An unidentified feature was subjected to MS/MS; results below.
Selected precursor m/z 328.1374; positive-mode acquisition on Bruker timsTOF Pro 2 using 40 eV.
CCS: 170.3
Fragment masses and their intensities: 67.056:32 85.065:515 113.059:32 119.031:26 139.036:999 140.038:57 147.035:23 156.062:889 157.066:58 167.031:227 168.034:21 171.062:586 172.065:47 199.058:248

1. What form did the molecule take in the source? [M+H]+
2. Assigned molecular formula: C16H19F2NO4
3. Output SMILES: COC(=O)C(C)(NC(=O)C1CCOCC1)c1cc(F)ccc1F
